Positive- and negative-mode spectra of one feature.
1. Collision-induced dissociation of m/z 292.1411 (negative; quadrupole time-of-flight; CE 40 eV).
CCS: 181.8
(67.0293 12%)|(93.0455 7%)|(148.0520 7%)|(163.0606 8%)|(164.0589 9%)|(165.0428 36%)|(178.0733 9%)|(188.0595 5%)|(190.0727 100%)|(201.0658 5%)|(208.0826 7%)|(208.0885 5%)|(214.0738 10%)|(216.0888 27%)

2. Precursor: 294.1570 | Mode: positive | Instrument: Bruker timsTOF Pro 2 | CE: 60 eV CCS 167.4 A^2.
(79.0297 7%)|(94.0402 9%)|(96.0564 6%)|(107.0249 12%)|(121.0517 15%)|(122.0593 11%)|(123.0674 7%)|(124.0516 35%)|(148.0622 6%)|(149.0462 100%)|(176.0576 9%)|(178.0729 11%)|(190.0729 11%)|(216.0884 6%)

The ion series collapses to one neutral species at 293.1484 from 292.1411 as [M-H]-; 293.1497 from 294.1570 as [M+H]+.
Composition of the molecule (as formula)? C13H19N5O3
Main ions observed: from the [M-H]- precursor, 216.0888 C10H10N5O-; 214.0738 C10H8N5O-; 190.0727 C8H8N5O-; 178.0733 C7H8N5O-; 164.0589 C6H6N5O-
SMILES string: COCCC1COCCN1c1nc2c(cnn2C)c(=O)[nH]1
